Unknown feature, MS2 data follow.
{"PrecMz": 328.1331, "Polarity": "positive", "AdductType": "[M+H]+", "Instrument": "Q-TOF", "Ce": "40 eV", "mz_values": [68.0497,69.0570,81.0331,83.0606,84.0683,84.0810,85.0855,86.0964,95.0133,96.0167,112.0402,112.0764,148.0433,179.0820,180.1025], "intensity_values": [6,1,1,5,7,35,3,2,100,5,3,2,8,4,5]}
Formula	C14H21N3O4S
Name	1-(furan-2-carbonyl)-4-(piperidine-1-sulfonyl)piperazine
Smiles	O=C(c1ccco1)N1CCN(S(=O)(=O)N2CCCCC2)CC1
